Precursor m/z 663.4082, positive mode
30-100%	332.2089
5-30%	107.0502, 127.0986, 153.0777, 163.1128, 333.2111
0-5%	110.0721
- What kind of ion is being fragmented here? [2M+H]+
- Predicted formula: C17H25N5O2
- Exercise: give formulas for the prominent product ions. 332.2089 C17H26N5O2+; 163.1128 C11H15O+; 127.0986 C5H11N4+
- What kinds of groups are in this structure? urea, benzene ring
- Give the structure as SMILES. CCn1cnnc1CNC(=O)NCc1ccc(OCC(C)C)cc1
- Instrument: Bruker timsTOF Pro 2
- Collision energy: stepped 20/40/60 eV
- CCS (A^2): 259.8
